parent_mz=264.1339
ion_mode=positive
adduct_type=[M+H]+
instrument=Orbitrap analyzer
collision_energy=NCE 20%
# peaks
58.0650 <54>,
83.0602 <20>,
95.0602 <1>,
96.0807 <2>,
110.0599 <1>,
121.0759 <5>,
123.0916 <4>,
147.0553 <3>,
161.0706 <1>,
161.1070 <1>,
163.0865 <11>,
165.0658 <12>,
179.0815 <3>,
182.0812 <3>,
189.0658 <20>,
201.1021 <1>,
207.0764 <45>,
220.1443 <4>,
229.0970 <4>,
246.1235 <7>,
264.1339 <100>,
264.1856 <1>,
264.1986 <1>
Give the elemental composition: C13H17N3O3
Structure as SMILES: C1CC1N1C(=O)CCC(C(=O)O)C1c1ccnn1C
